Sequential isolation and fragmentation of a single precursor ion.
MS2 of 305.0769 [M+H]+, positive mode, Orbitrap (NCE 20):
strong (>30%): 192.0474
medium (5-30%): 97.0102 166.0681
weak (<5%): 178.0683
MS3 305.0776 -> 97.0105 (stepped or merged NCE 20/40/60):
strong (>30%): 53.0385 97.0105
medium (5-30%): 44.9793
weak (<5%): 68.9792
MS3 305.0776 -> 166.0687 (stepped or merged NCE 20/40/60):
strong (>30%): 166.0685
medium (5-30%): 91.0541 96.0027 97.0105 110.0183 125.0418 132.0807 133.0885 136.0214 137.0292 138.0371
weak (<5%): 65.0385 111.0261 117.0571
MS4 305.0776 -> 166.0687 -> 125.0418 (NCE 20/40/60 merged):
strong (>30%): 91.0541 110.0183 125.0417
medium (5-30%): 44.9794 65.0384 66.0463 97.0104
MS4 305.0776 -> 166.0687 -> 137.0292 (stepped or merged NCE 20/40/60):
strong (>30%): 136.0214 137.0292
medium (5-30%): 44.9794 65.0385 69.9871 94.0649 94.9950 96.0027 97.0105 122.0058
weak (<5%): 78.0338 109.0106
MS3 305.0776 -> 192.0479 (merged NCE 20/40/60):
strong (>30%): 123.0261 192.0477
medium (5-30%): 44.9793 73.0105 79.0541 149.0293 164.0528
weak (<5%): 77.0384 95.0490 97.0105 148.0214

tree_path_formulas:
C15H17N2OS2+ -(C10H12N2OS)-> C5H5S+
C15H17N2OS2+ -(C6H5NOS)-> C9H12NS+ -(C2H3N)-> C7H9S+
C15H17N2OS2+ -(C6H5NOS)-> C9H12NS+ -(C2H5)-> C7H7NS+
C15H17N2OS2+ -(C5H7NS)-> C10H10NOS+
- MolecularFormula: C15H16N2OS2
- Structure, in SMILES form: c1(C(=O)NCc2cccs2)cc2sc(CC)cc2n1C
- Name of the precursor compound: 2-ETHYL-4-METHYL-N-[(THIOPHEN-2-YL)METHYL]-4H-THIENO[3,2-B]PYRROLE-5-CARBOXAMIDE
